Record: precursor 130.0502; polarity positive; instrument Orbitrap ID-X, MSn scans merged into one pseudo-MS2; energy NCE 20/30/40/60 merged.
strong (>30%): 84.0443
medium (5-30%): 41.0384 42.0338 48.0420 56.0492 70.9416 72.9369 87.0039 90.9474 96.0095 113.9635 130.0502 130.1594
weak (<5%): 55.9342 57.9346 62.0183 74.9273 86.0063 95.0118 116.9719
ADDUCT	[M+H-H2O]+
NEUTRAL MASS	147.0532
FORMULA	C5H9NO4
FRAGMENTS	84.0443 C4H6NO+, 56.0492 C3H6N+, 42.0338 C2H4N+
NEUTRAL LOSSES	CH2O2 (formic acid (or H2O + CO)) to 84.0443
RDBE	2
NP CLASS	Amino acids and Peptides / Small peptides
GROUPS	carboxylic acid, primary amine
SMILES	NC(CCC(=O)O)C(=O)O
NAME	L-glutamic acid
REPORTED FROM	Caenorhabditis elegans, Pisum sativum and others
